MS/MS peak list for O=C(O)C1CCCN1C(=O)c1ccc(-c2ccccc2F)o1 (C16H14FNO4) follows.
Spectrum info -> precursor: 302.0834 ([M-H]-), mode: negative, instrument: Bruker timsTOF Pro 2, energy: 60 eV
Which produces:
STRONG (>30%): 95.031 [C6H4F-]	75.025	162.056 [C9H8NO2-]	112.031 [C9H4-]	140.026 [C10H4O-]	113.038 [C9H5-]	141.033 [C10H5O-]
MEDIUM (5-30%): 142.041 [C10H6O-]
